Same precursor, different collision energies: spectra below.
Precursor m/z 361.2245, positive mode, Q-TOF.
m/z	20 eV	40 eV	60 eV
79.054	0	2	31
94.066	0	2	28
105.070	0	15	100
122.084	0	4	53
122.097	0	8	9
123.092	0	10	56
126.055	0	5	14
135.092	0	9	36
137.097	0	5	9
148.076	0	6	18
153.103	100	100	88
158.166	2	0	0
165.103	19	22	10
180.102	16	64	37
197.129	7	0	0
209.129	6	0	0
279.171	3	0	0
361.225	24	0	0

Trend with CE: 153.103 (C8H13N2O+) dominant early, 105.070 (C8H9+) dominant late.
ADDUCT: [M+H]+
FRAGMENTS: 180.102 C10H14NO2+, 165.103 C9H13N2O+, 153.103 C8H13N2O+, 148.076 C9H10NO+, 135.092 C8H11N2+, 126.055 C6H8NO2+, 123.092 C7H11N2+, 122.084 C7H10N2+
FORMULA: C19H28N4O3
SMILES: COC1C2CC3CN(C(=O)NCC4CCOC4c4ccnn4C)C1C3C2
